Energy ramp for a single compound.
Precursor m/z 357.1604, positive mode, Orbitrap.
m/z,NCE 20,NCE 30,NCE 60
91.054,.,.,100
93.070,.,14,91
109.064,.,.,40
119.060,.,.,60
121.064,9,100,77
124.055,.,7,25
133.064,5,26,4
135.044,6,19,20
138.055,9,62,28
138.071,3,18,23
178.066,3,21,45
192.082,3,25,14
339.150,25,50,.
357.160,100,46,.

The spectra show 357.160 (C20H22FN2O3+) as the strongest signal at low energy, with 91.054 (C7H7+) taking its place at high energy.
- Precursor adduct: [M+H]+
- Label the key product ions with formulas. 339.150 C20H20FN2O2+; 192.082 C11H11FNO+; 178.066 C10H9FNO+; 138.071 C8H9FN+; 138.055 C7H8NO2+; 135.044 C8H7O2+; 133.064 C9H9O+; 124.055 C7H7FN+
- Formula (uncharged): C20H21FN2O3
- Top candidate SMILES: Cc1ccc(OCC(=O)NCC2CC(=O)N(c3ccc(F)cc3)C2)cc1
